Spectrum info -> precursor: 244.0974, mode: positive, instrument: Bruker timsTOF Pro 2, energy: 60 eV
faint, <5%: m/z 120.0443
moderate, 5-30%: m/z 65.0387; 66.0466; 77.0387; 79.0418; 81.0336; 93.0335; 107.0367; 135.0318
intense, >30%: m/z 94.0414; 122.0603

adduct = [M+H]+
formula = C14H13NO3
precursor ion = C14H14NO3+
smiles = c1cc(N(C)C(=O)Oc2ccccc2)ccc1O
